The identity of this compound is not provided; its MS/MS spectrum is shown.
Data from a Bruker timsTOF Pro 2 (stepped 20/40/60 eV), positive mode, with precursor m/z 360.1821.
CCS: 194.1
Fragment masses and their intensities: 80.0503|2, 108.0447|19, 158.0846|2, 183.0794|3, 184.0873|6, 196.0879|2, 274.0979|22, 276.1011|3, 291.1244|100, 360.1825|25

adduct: [M+H]+
neutral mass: 359.1746
precursor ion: C21H22N5O+
fragments: 291.1244 C17H15N4O+; 276.1011 C16H12N4O+; 274.0979 C17H12N3O+; 184.0873 C11H10N3+; 108.0447 C6H6NO+
formula: C21H21N5O
rdbe: 14
groups: secondary amine, aniline nitrogen, nitrile, benzene ring, pyridine, pyrrolidine
smiles: Cc1c(C#N)c(NCc2cc(OC3CCNC3)ccn2)nc2ccccc12
